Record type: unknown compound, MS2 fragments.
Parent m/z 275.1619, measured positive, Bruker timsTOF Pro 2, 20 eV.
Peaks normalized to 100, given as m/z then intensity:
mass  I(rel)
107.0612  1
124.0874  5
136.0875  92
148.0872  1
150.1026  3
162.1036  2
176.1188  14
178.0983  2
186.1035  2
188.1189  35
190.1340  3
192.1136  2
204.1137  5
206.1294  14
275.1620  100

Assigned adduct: [M+H]+. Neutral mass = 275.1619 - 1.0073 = 274.1546 Da.
Mass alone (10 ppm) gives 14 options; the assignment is C13H18N6O, error +1.5 ppm, RDBE 8.
Fragment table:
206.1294 C11H16N3O+, loss of C2H3N3
188.1189 C11H14N3+, loss of C2H5N3O
176.1188 C10H14N3+, loss of C3H5N3O
136.0875 C7H10N3+, loss of C6H9N3O
124.0874 C6H10N3+, loss of C7H9N3O
Spectrum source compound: Cc1nc(N2CCC(O)(Cn3ccnn3)C2)ncc1C, C13H18N6O.
